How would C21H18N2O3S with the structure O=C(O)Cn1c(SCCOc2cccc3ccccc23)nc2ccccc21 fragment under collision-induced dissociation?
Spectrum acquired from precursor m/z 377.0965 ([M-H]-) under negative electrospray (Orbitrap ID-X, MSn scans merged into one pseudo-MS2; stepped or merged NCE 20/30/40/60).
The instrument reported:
41.0031 5 C2HO-
115.0554 8 C9H7-
143.0500 100 C10H7O-
148.0100 10 C7H4N2S-
189.0488 5 C10H9N2S-
233.0381 4 C11H9N2O2S-
